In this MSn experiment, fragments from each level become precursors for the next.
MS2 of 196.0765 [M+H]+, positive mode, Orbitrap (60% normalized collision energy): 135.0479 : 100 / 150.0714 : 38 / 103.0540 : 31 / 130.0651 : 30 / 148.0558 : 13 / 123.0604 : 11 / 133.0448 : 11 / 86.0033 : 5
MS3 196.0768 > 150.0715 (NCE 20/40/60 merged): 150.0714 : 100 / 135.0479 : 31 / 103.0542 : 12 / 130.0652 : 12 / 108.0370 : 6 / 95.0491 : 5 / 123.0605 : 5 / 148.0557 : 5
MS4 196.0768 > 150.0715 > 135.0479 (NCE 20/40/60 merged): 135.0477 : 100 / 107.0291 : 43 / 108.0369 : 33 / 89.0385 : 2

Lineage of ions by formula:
C10H11FNO2+ -(CH2O2)-> C9H9FN+ -(CH3)-> C8H6FN+
Formula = C10H10FNO2
Smiles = O=C(O)C1CNc2ccc(F)cc2C1
